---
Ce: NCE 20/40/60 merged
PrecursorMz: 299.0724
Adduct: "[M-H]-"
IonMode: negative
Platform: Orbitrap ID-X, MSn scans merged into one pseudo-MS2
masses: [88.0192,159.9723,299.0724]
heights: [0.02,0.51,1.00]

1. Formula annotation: C14H18Cl2N2O
2. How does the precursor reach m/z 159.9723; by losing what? C8H13NO
3. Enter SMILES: CC1CCN(CC(=O)Nc2cc(Cl)cc(Cl)c2)CC1
